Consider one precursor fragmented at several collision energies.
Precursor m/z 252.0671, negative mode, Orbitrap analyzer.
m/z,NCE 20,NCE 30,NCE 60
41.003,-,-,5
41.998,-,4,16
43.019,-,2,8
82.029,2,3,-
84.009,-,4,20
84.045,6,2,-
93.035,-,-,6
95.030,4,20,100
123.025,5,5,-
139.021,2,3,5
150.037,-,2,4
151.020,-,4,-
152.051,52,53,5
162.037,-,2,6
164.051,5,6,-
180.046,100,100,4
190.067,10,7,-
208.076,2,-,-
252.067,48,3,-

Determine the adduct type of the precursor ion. [M-H]-. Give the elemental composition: C12H12FNO4. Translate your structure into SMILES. O=C(O)C1CC(O)CN1C(=O)c1ccc(F)cc1.
